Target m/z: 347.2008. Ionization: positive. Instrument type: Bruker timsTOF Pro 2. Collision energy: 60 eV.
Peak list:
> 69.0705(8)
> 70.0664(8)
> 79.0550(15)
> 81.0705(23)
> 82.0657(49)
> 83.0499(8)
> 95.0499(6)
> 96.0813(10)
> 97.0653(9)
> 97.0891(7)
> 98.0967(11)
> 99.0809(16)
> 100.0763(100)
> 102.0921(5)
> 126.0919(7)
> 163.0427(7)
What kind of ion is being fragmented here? [M+H]+. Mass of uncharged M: 346.1926. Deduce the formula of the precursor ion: C16H31N2O4S+. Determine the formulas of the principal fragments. 100.0763 C5H10NO+; 99.0809 C6H11O+; 82.0657 C5H8N+; 81.0705 C6H9+; 79.0550 C6H7+. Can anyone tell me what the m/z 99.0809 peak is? C6H11O+. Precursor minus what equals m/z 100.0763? C11H21NO3S. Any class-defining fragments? 100.0763 = methylene-morpholinium. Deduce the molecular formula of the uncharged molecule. C16H30N2O4S. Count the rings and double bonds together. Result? 3. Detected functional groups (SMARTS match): tertiary amine, sulfonamide, piperidine, morpholine. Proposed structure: O=S(=O)(CCC1CCOC1)N1CCCC(CN2CCOCC2)C1.
